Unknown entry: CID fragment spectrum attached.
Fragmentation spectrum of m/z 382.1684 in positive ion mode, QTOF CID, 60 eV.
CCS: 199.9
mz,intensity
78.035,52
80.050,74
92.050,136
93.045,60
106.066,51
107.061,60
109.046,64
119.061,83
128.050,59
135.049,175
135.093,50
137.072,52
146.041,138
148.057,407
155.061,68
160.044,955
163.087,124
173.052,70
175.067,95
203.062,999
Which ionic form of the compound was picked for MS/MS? [M+H]+. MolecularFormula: C20H20FN5O2. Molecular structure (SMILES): c1c(F)ccc(-n2ccc(C(=O)Nc3ccc(N4CCOCC4)cn3)n2)c1C.
